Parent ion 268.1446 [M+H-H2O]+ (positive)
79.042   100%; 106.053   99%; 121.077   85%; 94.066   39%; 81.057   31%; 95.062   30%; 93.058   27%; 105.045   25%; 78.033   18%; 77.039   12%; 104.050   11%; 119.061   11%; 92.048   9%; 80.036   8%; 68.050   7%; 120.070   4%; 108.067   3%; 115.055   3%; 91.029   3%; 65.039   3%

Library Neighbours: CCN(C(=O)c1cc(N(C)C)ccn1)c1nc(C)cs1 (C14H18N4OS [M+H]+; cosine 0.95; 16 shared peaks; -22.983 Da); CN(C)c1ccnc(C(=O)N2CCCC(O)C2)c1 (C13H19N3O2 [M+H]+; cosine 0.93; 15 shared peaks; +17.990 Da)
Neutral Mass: 285.1477
Formula: C16H19N3O2
Fragments: 121.077 C7H9N2+, 106.053 C6H6N2+, 94.066 C6H8N+, 81.057 C5H7N+, 79.042 C5H5N+
Groups: lactam, secondary amine, pyridine, furan
Smiles: Cc1ccc(CNC2CCCN(c3cccnc3)C2=O)o1
Instrument: Bruker timsTOF Pro 2
Collision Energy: 60 eV
Ccs: 161.5
